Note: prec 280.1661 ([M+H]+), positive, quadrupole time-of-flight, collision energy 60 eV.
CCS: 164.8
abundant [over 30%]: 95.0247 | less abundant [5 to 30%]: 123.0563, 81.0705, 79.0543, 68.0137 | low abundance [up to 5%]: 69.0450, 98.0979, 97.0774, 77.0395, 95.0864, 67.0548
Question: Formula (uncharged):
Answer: C14H21N3O3
Question: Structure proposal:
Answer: c1(C(=O)NC2(CC(=O)O)CCCCC2)cnn(CC)c1
